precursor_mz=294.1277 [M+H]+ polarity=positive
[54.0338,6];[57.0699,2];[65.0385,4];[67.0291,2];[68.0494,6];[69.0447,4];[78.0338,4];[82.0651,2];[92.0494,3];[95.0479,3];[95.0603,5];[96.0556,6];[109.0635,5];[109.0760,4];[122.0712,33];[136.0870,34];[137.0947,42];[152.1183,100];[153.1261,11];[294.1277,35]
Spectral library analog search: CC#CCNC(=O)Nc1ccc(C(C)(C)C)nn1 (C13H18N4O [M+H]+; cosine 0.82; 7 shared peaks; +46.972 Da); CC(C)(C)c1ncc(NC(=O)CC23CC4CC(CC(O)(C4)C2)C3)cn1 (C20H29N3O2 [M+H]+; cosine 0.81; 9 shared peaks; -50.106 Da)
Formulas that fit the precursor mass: C11H20FN3O3S (-1.8 ppm), C14H19N3O2S (+2.1 ppm), C11H18ClF2N5 (-5.0 ppm); 14 CHNOPSFCl formulas within 5 ppm
Formula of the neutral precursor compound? C14H19N3O2S
Major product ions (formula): 153.1261 C8H15N3+, 152.1183 C8H14N3+, 137.0947 C7H11N3+, 136.0870 C7H10N3+, 96.0556 C4H6N3+
Candidate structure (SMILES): Cn1nc(C(C)(C)C)cc1NS(=O)(=O)c1ccccc1
Instrument: Orbitrap ID-X, MSn scans merged into one pseudo-MS2
CE: NCE 20/40/45/60 merged
